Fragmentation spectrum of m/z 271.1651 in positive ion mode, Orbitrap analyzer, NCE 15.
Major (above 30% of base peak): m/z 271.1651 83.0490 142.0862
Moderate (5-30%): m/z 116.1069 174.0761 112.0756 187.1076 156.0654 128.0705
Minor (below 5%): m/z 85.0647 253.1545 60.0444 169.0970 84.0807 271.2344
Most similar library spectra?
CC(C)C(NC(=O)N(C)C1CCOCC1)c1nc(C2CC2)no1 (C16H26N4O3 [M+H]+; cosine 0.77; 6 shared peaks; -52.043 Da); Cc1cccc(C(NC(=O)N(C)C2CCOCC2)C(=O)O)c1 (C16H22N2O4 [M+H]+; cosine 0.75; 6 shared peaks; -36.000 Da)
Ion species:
[M+H]+
What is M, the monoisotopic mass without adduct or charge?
270.1580
So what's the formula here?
C13H22N2O4
IHD?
4
Suggested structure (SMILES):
CN(C(=O)N1CCCC(C(=O)O)C1)C1CCOCC1
